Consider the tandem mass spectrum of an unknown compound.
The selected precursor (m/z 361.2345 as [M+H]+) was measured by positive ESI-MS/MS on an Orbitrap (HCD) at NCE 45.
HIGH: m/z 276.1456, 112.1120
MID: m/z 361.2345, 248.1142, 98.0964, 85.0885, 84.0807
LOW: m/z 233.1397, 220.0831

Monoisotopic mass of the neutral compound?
360.2274
Precursor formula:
C18H29N6O2+
Which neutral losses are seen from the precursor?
C5H11N (piperidine) to 276.1456
So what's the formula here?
C18H28N6O2
Top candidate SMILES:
Cn1c(=O)[nH]c(=O)c2c1nc(N1CCCCC1)n2CCN1CCCCC1
